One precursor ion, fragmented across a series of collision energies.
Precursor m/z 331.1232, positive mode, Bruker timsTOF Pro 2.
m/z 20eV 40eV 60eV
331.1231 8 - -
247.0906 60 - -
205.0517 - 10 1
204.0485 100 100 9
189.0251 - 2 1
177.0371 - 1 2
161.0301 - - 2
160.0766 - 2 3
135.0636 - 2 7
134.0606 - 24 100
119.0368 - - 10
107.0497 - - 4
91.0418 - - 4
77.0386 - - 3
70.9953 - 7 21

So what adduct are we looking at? [M+H]+
Formula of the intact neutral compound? C16H18N4O2S
Compound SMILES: c1cc(OC)cc(-c2nc(CN(C)Cc3noc(C)n3)cs2)c1
